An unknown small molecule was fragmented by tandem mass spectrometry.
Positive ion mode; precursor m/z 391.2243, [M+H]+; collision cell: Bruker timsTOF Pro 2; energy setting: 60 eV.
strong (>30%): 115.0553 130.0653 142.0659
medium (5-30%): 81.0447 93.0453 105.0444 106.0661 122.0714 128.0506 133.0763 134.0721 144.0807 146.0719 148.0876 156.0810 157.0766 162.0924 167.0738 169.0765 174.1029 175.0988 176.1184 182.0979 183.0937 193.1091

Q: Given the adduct [M+H]+, what is the neutral mass? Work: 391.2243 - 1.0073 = 390.2170 Da.
Mass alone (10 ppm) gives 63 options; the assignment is C22H26N6O, error +0.5 ppm, RDBE 13.
Product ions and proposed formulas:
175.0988 C9H11N4+, loss of C13H16N2O
174.1029 C10H12N3+, loss of C12H15N3O
157.0766 C10H9N2+, loss of C12H18N4O
156.0810 C11H10N+, loss of C11H17N5O
148.0876 C8H10N3+, loss of C14H17N3O
146.0719 C8H8N3+, loss of C14H19N3O
144.0807 C10H10N+, loss of C12H17N5O
142.0659 C10H8N+, loss of C12H19N5O
130.0653 C9H8N+, loss of C13H19N5O
Name: 4-[(3R)-3-{[(isoquinolin-1-yl)methyl]amino}pyrrolidin-1-yl]-N,5,6-trimethylpyrimidine-2-carboxamide; Formula: C22H26N6O; SMILES: CNC(=O)c1nc(C)c(C)c(N2CCC(NCc3nccc4ccccc34)C2)n1
